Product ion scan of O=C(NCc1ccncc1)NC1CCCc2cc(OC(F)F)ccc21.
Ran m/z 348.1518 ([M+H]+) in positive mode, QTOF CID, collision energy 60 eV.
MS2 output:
80.050; 0.159 (C5H6N+),
91.055; 0.112 (C7H7+),
93.058; 0.340,
107.049; 0.153 (C7H7O+),
107.061; 0.511,
109.045; 0.162,
119.086; 0.146,
127.055; 0.141,
128.063; 0.278,
129.070; 0.404,
132.058; 0.106,
135.056; 0.473,
147.081; 1.000,
149.077; 0.116,
157.047; 0.077 (C8H7F2O+),
197.078; 0.206 (C11H11F2O+)
